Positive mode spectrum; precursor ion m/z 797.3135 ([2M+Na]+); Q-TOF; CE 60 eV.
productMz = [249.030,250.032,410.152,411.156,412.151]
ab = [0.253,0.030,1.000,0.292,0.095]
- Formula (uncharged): C20H25N3O3S
- Compound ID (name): 4-phenyl-N-[1-(3-sulfamoylphenyl)ethyl]piperidine-1-carboxamide
- Report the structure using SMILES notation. CC(NC(=O)N1CCC(c2ccccc2)CC1)c1cccc(S(N)(=O)=O)c1
